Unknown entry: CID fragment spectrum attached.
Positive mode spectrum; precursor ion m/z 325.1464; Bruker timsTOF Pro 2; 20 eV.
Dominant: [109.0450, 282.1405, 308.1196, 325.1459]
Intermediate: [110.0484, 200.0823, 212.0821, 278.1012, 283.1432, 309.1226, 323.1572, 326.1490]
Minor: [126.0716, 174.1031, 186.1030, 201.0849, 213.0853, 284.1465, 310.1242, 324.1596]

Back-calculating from [M+H]+, 325.1464 - 1.0073 yields a neutral mass of 324.1391 Da.
Of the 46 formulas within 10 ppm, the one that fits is C18H17FN4O (+1.5 ppm, RDBE 12).
Product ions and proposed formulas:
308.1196 C18H15FN3O+, loss of ammonia (H3N)
212.0821 C12H10N3O+, loss of C6H8FN
200.0823 C11H10N3O+, loss of C7H8FN
109.0450 C7H6F+, loss of C11H12N4O; fluorobenzyl
Our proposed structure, Cc1cc(NC(=O)NCc2ccc(F)cc2)nn1-c1ccccc1, matches the formula C18H17FN4O.
